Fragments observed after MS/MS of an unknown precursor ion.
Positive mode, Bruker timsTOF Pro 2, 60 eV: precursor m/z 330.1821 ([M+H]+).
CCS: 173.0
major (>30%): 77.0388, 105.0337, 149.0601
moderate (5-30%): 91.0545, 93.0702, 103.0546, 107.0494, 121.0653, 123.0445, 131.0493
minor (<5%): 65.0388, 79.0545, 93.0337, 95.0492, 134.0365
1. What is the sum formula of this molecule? C18H23N3O3
2. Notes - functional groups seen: secondary amine; benzene ring
3. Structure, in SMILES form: Cc1nnc(CC2CCC(NCc3cccc4c3OCCO4)C2)o1
